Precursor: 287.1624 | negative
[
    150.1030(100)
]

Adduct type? [M-H]-. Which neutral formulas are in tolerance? C14H20N6O (-0.6 ppm), C14H28N2S2 (+1.0 ppm), C16H23F3O (-1.5 ppm), C9H20F4N6 (+3.9 ppm), C13H24N2O5 (+4.0 ppm); 7 CHNOPSFCl formulas within 5 ppm. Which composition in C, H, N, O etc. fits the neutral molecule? C14H20N6O. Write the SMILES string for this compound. Cn1cc(CNC(=O)Nc2cnc(C(C)(C)C)nc2)cn1. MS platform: Orbitrap ID-X. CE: NCE 30%.
